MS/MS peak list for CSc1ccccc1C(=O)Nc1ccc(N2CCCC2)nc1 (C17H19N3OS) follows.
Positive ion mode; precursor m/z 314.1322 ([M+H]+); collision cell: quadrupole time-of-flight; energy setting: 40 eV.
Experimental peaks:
mass_to_charge <- c(123.027, 123.056, 135.079, 136.100, 147.091, 148.051, 148.100, 151.022, 163.111, 190.098, 229.044, 255.095, 266.129, 272.086, 297.092, 298.101, 299.109, 312.117, 314.133)
rel_int <- c(7, 5, 4, 23, 6, 4, 22, 100, 54, 39, 5, 10, 6, 23, 6, 17, 30, 25, 50)
CCS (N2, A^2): 178.6
